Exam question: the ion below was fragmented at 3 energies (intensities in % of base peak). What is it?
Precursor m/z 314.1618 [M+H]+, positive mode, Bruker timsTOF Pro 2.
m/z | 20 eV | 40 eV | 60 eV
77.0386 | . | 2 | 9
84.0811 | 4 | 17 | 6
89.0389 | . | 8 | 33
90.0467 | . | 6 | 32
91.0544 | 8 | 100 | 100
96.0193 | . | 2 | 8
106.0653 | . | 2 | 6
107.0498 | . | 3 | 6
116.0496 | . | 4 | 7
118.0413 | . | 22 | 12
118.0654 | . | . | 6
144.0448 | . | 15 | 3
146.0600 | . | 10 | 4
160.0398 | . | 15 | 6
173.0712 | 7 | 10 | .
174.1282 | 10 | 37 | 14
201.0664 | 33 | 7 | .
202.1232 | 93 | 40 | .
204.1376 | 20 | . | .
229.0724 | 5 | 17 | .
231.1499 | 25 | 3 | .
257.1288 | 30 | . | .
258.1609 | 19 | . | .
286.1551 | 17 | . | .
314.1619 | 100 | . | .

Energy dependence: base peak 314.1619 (C16H20N5O2+) at low CE -> 91.0544 (C7H7+) at high CE.
1. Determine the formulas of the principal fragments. 229.0724 C11H9N4O2+; 204.1376 C13H18NO+; 202.1232 C13H16NO+; 201.0664 C11H9N2O2+; 174.1282 C12H16N+; 160.0398 C9H6NO2+; 144.0448 C9H6NO+; 91.0544 C7H7+
2. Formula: C16H19N5O2
3. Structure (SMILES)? C1CCN(C(=O)c2ccc(CNC(=O)c3c[nH]nn3)cc2)CC1
